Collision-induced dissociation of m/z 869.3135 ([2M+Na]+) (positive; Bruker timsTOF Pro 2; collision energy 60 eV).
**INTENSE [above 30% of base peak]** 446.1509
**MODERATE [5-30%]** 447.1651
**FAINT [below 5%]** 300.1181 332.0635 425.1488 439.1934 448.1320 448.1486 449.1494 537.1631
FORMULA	C23H25N3O3S
